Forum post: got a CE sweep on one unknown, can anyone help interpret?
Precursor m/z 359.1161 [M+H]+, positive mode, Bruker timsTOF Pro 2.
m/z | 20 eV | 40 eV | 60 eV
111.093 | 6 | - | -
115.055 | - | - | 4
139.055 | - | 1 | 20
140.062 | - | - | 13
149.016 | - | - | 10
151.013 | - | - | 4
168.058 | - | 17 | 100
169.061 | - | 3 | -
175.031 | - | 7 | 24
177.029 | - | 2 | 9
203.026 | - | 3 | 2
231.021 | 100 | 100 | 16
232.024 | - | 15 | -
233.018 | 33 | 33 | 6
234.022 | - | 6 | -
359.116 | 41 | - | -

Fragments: 231.021 C13H8ClO2+, 175.031 C11H8Cl+, 140.062 C11H8+, 139.055 C11H7+
Formula: C19H19ClN2O3
Smiles: NC(=O)CC1CCN(C(=O)c2ccc(Oc3cccc(Cl)c3)cc2)C1
Name: 2-{1-[4-(3-chlorophenoxy)benzoyl]pyrrolidin-3-yl}acetamide
